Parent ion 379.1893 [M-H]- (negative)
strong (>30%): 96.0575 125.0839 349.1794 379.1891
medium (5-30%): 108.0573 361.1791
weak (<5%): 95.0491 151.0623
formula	C20H24N6O2
fragments	361.1791 C20H21N6O-, 349.1794 C19H21N6O-, 125.0839 C5H9N4-, 108.0573 C5H6N3-, 96.0575 C4H6N3-
smiles	Cc1nc(CCNC(=O)C2CCOC2c2ccnn2-c2ccccc2C)n[nH]1
instrument	Bruker timsTOF Pro 2
collision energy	20/40/60 eV combined
ccs	188.9
